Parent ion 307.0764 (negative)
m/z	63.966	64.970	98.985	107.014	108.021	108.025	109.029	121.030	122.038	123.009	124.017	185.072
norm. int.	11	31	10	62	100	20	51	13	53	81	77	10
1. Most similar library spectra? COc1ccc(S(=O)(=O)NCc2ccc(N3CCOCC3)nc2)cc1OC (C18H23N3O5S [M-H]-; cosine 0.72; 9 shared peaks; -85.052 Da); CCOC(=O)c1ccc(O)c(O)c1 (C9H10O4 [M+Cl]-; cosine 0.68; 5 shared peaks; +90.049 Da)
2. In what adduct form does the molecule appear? [M-H]-
3. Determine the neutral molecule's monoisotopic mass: 308.0831
4. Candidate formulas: C14H16N2O4S (+1.9 ppm), C19H13FO3 (-3.9 ppm), C14H13FN2O5 (+9.2 ppm); 63 CHNOPSFCl formulas within 10 ppm
5. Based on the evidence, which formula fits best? C14H16N2O4S
6. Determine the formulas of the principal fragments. 122.038 C7H6O2-, 121.030 C7H5O2-, 64.970 HO2S-
7. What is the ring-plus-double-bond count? 8
8. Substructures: methoxy, sulfonamide, benzene ring, pyridine
9. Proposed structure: COc1ccc(S(=O)(=O)NCc2ccncc2)cc1OC
10. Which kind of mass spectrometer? Bruker timsTOF Pro 2
11. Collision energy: 60 eV
12. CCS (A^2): 173.2
